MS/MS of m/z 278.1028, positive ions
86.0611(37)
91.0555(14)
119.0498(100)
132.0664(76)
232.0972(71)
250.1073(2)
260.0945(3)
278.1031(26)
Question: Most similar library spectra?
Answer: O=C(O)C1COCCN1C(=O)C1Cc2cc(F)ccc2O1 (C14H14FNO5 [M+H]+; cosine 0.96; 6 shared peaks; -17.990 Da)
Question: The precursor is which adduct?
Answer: [M+H]+
Question: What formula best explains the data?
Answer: C14H15NO5
Question: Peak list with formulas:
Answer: 232.0972 C13H14NO3+, 132.0664 C5H10NO3+, 119.0498 C8H7O+
Question: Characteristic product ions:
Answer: 91.0555 = benzyl/tropylium
Question: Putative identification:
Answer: 4-(2,3-dihydro-1-benzofuran-2-carbonyl)morpholine-3-carboxylic acid
Question: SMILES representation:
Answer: O=C(O)C1COCCN1C(=O)C1Cc2ccccc2O1
Question: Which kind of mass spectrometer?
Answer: Bruker timsTOF Pro 2
Question: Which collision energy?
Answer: 20 eV
Question: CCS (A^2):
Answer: 159.7
